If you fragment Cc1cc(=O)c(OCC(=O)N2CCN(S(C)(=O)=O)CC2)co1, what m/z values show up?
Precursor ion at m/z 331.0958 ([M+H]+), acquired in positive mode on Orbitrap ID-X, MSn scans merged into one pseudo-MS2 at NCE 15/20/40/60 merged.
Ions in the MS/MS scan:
(139.0388,100) C7H7O3+,(167.0340,98) C8H7O4+,(53.0385,28) C4H5+,(331.0961,11) C13H19N2O6S+,(43.0178,5) C2H3O+,(55.0541,4) C4H7+,(81.0334,4) C5H5O+,(71.0126,4) C3H3O2+
